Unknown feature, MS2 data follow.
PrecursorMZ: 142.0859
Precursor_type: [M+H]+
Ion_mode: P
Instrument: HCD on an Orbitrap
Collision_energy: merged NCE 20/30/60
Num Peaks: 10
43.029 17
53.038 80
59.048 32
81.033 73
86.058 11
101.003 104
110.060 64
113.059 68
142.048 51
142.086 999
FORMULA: C7H11NO2
SMILES: COC(=O)C1=CCCNC1
NAME: Guvacoline
MAIN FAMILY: Arecaceae
